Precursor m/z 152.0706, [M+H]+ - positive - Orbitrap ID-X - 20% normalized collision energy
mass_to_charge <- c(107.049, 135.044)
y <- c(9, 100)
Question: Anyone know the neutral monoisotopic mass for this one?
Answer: 151.0633
Question: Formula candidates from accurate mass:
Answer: C8H9NO2 (0.0 ppm)
Question: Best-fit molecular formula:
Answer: C8H9NO2
Question: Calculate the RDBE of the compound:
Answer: 5
Question: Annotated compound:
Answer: 4-(Aminomethyl)benzoic acid
Question: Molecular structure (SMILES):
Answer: O=C(O)c1ccc(CN)cc1
